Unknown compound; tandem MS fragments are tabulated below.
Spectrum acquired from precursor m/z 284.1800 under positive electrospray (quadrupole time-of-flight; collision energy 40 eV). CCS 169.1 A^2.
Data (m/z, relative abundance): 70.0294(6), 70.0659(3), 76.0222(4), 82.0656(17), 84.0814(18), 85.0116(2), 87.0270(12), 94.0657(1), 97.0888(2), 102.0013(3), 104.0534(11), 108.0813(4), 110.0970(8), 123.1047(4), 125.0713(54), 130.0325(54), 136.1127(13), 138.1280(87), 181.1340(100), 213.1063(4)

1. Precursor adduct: [M+H]+
2. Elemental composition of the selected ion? C14H26N3OS+
3. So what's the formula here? C14H25N3OS
4. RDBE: 4
5. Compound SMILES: C=C(C)CN1CCC(NC(=O)N2CCSCC2)CC1
